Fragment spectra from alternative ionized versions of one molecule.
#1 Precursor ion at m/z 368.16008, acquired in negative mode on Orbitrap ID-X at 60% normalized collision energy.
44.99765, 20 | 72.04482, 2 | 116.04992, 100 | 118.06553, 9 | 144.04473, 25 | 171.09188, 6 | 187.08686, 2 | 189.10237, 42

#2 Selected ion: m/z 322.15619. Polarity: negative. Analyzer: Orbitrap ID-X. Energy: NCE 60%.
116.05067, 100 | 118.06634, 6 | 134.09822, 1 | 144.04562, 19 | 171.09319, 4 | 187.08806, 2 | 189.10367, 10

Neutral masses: 323.1619 from 368.16008 as [M+HCOO]-; 323.1635 from 322.15619 as [M-H]-.
Formula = C19H21N3O2
Fragments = from the [M+HCOO]- precursor, 189.10237 C11H13N2O-; 171.09188 C11H11N2-; 144.04473 C9H6NO-; 118.06553 C8H8N-; 116.04992 C8H6N-
Smiles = CCNC(=O)C1Cc2ccccc2N1C(=O)NCc1ccccc1
